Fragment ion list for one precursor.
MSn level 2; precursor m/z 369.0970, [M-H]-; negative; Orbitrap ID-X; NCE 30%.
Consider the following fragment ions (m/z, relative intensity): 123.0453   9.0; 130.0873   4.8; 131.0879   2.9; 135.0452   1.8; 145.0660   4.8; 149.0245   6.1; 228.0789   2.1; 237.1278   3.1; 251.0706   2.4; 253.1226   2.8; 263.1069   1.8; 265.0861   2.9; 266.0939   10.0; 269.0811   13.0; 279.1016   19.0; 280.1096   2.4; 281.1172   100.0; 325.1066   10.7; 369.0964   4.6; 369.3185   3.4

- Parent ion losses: CO2 (carbon dioxide) to 325.1066
- Formula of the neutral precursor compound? C20H18O7
- Which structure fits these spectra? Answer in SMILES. CC=C(C)c1c2c(c(C)c(O)c1C(=O)O)OC(=O)c1c(C)cc(O)cc1O2
